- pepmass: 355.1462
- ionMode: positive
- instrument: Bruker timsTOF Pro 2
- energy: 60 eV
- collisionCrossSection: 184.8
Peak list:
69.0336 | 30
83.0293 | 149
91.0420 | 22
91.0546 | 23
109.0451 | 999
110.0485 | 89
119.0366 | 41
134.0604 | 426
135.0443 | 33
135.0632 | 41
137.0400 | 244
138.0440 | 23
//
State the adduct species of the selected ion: [M+H]+
Anyone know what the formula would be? C20H19FN2O3
Candidate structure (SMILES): COc1ccc(-c2nc(CCNC(=O)c3cccc(F)c3C)co2)cc1
Exam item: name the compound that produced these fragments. 3-fluoro-N-{2-[2-(4-methoxyphenyl)-1,3-oxazol-4-yl]ethyl}-2-methylbenzamide
